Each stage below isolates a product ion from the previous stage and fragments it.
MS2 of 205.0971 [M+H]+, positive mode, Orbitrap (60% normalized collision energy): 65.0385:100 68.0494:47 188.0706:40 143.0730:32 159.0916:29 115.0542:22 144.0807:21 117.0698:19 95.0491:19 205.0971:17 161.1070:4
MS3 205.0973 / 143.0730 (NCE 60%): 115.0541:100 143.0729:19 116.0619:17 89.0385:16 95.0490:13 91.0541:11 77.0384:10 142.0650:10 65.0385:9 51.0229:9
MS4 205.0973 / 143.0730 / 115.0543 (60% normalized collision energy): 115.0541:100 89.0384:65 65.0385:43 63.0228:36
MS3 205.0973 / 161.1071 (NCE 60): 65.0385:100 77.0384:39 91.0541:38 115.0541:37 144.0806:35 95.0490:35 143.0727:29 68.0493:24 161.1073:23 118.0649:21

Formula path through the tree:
C11H13N2O2+, minus CH4NO2 gives C10H9N+, minus CH2N gives C9H7+
C11H13N2O2+, minus CO2 gives C10H13N2+
1. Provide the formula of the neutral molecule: C11H12N2O2
2. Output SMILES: O=C(O)c1ccc(NC2=NCCC2)cc1
